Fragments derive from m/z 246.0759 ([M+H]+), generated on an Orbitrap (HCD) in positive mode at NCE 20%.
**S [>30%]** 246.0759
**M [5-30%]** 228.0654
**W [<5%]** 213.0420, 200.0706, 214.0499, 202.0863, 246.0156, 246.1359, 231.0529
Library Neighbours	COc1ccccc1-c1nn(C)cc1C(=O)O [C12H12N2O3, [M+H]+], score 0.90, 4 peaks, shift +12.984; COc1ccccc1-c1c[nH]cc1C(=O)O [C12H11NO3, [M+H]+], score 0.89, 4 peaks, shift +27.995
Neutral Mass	245.0688
Formula	C13H11NO4
Groups	carboxylic acid, methoxy, benzene ring, pyridine
Smiles	COc1ccccc1-n1cc(C(=O)O)ccc1=O
